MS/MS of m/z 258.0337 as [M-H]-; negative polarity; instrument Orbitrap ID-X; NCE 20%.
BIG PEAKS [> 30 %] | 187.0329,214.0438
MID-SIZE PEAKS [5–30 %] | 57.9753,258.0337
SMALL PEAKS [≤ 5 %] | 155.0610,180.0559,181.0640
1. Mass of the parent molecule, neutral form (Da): 259.0415
2. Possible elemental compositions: C12H9N3O2S (-2.2 ppm), C6H8F3N3O5 (-2.4 ppm), C5H12ClFN5O2P (+3.3 ppm), C14H10ClNO2 (+3.7 ppm); 15 CHNOPSFCl formulas within 5 ppm
3. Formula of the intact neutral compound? C12H9N3O2S
4. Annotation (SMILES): O=C([O-])C[n+]1c(-c2cscn2)[nH]c2ccccc21
